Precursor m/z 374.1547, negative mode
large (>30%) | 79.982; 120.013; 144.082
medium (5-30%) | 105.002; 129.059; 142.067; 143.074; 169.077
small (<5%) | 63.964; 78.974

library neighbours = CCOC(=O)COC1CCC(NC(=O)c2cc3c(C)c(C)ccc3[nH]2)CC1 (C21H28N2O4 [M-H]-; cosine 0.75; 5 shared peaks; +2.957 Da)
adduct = [M-H]-
formula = C19H25N3O3S
fragments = 144.082 C10H10N-, 143.074 C10H9N-, 142.067 C10H8N-, 120.013 C3H6NO2S-, 79.982 H2NO2S-
groups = amide; sulfonamide; benzene ring; indole; piperidine
smiles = Cc1ccc2[nH]c(C(=O)NC3CCCN(S(=O)(=O)C4CC4)C3)cc2c1C
instrument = Bruker timsTOF Pro 2
collision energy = 60 eV
ccs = 190.3
